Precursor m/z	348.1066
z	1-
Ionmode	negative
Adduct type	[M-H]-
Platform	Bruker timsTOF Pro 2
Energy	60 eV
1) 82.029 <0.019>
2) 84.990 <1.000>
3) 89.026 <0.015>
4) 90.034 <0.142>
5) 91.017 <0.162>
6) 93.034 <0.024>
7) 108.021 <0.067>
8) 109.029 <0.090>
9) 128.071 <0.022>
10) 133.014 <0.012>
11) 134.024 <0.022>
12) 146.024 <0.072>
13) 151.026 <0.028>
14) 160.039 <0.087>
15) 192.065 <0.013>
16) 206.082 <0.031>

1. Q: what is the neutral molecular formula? C15H18F3NO5
2. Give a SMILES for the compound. CCOC(=O)C(C)C(C)NC(=O)c1cccc(O)c1OC(F)(F)F
